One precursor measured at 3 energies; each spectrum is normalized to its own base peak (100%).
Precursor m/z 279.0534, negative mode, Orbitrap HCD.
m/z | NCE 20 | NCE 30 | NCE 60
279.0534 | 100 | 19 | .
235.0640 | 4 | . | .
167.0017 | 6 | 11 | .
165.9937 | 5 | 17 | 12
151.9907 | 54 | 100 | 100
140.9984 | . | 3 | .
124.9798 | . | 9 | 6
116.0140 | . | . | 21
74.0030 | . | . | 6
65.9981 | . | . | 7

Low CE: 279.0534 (C13H12ClN2O3-) most intense. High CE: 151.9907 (C7H3ClNO-) most intense.
Adduct:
[M-H]-
What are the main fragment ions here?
167.0017 C7H4ClN2O-, 165.9937 C7H3ClN2O-, 151.9907 C7H3ClNO-, 116.0140 C7H2NO-
Top-ranked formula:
C13H13ClN2O3
Which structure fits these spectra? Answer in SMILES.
O=C(O)C1CCN(c2noc3ccc(Cl)cc23)CC1
